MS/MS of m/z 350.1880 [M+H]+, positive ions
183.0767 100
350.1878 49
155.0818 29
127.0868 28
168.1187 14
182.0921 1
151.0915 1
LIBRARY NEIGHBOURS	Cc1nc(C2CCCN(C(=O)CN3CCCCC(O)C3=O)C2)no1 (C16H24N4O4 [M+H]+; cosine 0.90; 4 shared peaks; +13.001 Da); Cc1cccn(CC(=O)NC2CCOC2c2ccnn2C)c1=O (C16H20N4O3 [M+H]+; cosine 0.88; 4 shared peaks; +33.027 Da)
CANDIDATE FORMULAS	C18H24FN3O3 (+1.6 ppm), C15H29Cl2N5 (+2.1 ppm), C16H29FNO4P (-3.1 ppm), C18H27ClF3N (+6.6 ppm); 39 CHNOPSFCl formulas within 10 ppm
FORMULA	C18H24FN3O3
PRECURSOR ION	C18H25FN3O3+
FRAGMENTS	183.0767 C8H11N2O3+, 168.1187 C10H15FN+, 155.0818 C7H11N2O2+, 127.0868 C6H11N2O+
GROUPS	amide, lactam, benzene ring, piperazine, aryl fluoride
SMILES	CCN1CCN(CC(=O)NCC(C)(C)c2ccccc2F)C(=O)C1=O
INSTRUMENT	Bruker timsTOF Pro 2
COLLISION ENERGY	20 eV
CCS	185.0
